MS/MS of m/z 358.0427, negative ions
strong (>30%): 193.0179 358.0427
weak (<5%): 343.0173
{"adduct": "[M-H]-", "formula": "C17H14ClN3O2S", "smiles": "COc1cccc(-c2nsc(NC(=O)c3cccc(C)c3Cl)n2)c1", "instrument": "Bruker timsTOF Pro 2", "collision_energy": "stepped 20/40/60 eV", "ccs": "188.7"}
